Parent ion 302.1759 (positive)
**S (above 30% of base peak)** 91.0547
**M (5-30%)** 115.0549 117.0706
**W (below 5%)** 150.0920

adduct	[M+H]+
neutral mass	301.1678
formula	C18H23NO3
fragments	117.0706 C9H9+, 115.0549 C9H7+, 91.0547 C7H7+
diagnostic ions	91.0547 = benzyl/tropylium
groups	carboxylic acid; amide; benzene ring; pyrrolidine
smiles	CC1(C(=O)O)CCN(C(=O)C2(Cc3ccccc3)CCC2)C1
name	1-(1-benzylcyclobutanecarbonyl)-3-methylpyrrolidine-3-carboxylic acid
instrument	Bruker timsTOF Pro 2
collision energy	60 eV
ccs	166.9
